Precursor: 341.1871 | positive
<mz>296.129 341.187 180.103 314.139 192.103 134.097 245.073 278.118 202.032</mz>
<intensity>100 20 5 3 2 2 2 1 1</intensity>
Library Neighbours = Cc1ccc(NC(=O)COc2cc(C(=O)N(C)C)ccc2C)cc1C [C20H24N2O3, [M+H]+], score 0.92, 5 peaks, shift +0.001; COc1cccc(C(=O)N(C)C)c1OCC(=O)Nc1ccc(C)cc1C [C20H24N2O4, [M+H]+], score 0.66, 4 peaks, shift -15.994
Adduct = [M+H]+
Candidate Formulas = C13H24N8OS (+1.3 ppm), C12H26ClFN6O2 (+2.5 ppm), C20H24N2O3 (+3.3 ppm), C14H26F2N2O5 (-3.4 ppm), C15H25ClN6O (+5.8 ppm); 41 CHNOPSFCl formulas within 10 ppm
Formula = C20H24N2O3
Smiles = Cc1cc(C)cc(NC(=O)COc2cc(C(=O)N(C)C)ccc2C)c1
Instrument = Bruker timsTOF Pro 2
Collision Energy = 20 eV
Ccs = 184.2
